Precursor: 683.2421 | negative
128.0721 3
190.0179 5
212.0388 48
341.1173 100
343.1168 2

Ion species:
[2M-H]-
Best-fit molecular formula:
C15H22N2O5S
Top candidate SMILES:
O=C(O)C1CCCN(S(=O)(=O)NCC(O)Cc2ccccc2)C1
Best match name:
1-[(2-hydroxy-3-phenylpropyl)sulfamoyl]piperidine-3-carboxylic acid
Instrument:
Bruker timsTOF Pro 2
CE:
40 eV
Collision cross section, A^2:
245.4
